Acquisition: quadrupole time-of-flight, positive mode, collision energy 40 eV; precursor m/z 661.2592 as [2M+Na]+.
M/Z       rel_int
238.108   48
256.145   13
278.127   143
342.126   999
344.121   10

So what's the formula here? C16H21N3O2S
Can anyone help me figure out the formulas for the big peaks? 278.127 C15H17N3NaO+
Annotated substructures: amide, benzene ring, pyrazole
SMILES: Cc1nn(-c2ccccc2)cc1C(=O)N(C)C(C)CS(C)=O
